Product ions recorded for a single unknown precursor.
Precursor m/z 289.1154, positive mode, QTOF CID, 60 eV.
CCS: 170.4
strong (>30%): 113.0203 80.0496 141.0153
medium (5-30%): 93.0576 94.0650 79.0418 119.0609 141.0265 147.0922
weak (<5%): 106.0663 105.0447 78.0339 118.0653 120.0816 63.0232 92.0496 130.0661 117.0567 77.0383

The [M+H]+ assignment implies a neutral mass of 289.1154 - 1.0073 = 288.1081 Da.
For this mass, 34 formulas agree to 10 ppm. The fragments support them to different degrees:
C11H12N8O2 -0.7 ppm, 100%
C13H15F3N2O2 -1.5 ppm, 100%
C16H14F2N2O +2.4 ppm, 100%
C9H11F3N8 +7.8 ppm, 100%
Candidates C16H14F2N2O and C11H12N8O2 explain the spectrum equally; C16H14F2N2O is correct (+2.4 ppm, RDBE 10).
Given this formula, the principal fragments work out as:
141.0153 C7H3F2O+, loss of C9H12N2
113.0203 C6H3F2+, loss of C10H12N2O
94.0650 C6H8N+, loss of C10H7F2NO
93.0576 C6H7N+, loss of C10H8F2NO
80.0496 C5H6N+, loss of C11H9F2NO
Substructures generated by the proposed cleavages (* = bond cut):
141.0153 *C(=O)c1cc(F)cc(F)c1
113.0203 *c1cc(F)cc(F)c1
94.0650 *C(*)c1ccncc1
93.0576 *C(*)c1ccncc1
The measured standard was 4-[1-(3,5-difluorobenzoyl)pyrrolidin-2-yl]pyridine (C16H14F2N2O), SMILES O=C(c1cc(F)cc(F)c1)N1CCCC1c1ccncc1.
